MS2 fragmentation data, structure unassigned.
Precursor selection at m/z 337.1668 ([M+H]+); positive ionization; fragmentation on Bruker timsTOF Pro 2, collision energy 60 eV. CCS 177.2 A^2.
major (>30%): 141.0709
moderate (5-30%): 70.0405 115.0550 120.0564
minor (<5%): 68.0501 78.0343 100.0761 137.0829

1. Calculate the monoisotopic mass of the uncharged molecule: 336.1586
2. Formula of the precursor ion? C19H21N4O2+
3. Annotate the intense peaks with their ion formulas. 141.0709 C11H9+; 120.0564 C6H6N3+; 100.0761 C5H10NO+; 78.0343 C5H4N+; 70.0405 C2H4N3+
4. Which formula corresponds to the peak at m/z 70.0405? C2H4N3+
5. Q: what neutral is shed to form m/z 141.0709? C8H12N4O2
6. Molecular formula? C19H20N4O2
7. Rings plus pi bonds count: 12
8. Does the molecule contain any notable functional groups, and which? amide; methoxy; benzene ring; pyrrolidine
9. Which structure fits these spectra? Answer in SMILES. c1ccc2cccc(CC(=O)N3CC(OC)CC3c3ncn[nH]3)c2c1
10. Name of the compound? 1-[(2S,4R)-4-methoxy-2-(1H-1,2,4-triazol-5-yl)pyrrolidin-1-yl]-2-(naphthalen-1-yl)ethan-1-one
